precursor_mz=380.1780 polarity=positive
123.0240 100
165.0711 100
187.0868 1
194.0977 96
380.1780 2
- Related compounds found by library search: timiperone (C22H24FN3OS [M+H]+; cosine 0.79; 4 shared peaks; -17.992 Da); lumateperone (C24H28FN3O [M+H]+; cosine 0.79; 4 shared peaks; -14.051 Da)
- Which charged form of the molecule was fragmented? [M+H]+
- What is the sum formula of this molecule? C22H22FN3O2
- Fragmentation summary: 194.0977 C11H13FNO+; 165.0711 C10H10FO+; 123.0240 C7H4FO+
- RDBE: 13
- Compound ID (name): droperidol
- Structure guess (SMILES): C1CN(CCCC(=O)c2ccc(F)cc2)CC=C1n1c(=O)[nH]c2ccccc21
- Which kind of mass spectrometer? Orbitrap ID-X
- Energy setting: stepped or merged NCE 20/30/60
